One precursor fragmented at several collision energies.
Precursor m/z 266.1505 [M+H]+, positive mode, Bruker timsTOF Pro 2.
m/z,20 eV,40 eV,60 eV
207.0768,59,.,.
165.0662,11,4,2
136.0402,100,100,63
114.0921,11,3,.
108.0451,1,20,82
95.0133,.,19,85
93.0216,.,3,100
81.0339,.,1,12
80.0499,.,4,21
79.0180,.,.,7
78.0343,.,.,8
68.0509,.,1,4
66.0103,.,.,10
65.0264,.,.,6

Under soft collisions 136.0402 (C7H6NO2+) leads; under hard collisions 93.0216 (C5H3NO+) leads.
{"formula": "C13H19N3O3", "smiles": "CCCNC(=O)CCNC(=O)c1ccc(OC)nc1"}
